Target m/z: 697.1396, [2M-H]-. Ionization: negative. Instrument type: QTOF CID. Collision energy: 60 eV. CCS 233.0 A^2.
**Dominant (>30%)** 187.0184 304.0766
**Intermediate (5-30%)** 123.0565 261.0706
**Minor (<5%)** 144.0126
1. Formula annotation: C15H15N3O5S
2. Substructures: carboxylic acid; amide; aniline nitrogen; sulfonamide; benzene ring
3. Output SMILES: Cn1cc(S(=O)(=O)N2CC(C(=O)O)c3ccccc32)cc1C(N)=O
4. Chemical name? 1-[(5-carbamoyl-1-methyl-1H-pyrrol-3-yl)sulfonyl]-2,3-dihydro-1H-indole-3-carboxylic acid
